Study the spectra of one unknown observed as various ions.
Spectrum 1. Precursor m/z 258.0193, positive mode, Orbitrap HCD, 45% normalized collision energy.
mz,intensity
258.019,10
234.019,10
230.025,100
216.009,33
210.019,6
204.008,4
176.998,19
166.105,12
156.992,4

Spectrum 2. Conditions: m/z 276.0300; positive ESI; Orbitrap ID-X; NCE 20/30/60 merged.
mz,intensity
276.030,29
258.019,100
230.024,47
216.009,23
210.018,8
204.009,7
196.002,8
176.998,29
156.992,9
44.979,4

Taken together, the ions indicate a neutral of 275.0226 from 258.0193 as [M+H-H2O]+; 275.0227 from 276.0300 as [M+H]+.
- Which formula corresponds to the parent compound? C11H8F3NO2S
- Give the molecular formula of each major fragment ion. from the [M+H-H2O]+ precursor, 230.025 C10H7F3NS+; 216.009 C9H5F3NS+; 210.019 C10H6F2NS+; 204.008 C8H5F3NS+
- Annotation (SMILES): O=C(O)CCc1nc2cc(C(F)(F)F)ccc2s1
